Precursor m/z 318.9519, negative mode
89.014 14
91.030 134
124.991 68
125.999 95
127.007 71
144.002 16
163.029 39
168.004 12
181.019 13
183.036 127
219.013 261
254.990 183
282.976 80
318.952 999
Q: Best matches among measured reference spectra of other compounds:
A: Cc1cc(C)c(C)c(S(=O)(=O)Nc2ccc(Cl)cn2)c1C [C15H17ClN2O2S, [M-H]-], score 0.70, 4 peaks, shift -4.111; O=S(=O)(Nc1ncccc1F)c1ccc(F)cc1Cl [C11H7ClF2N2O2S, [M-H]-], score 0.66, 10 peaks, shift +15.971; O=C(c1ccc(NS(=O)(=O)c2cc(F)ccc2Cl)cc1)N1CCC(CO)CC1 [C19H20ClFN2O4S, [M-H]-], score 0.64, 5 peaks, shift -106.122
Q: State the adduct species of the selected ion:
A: [M-H]-
Q: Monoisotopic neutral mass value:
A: 319.9589
Q: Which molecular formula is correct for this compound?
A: C11H7Cl2FN2O2S
Q: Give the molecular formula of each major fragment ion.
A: 282.976 C11H5ClFN2O2S-; 127.007 C5H4ClN2-; 91.030 C5H3N2-
Q: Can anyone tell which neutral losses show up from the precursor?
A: ClH (hydrogen chloride) to 282.976
Q: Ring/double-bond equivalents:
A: 8
Q: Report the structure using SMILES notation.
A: O=S(=O)(Nc1ncccc1Cl)c1ccc(F)cc1Cl
Q: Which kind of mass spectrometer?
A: Bruker timsTOF Pro 2
Q: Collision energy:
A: 20/40/60 eV combined
Q: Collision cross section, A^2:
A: 159.4
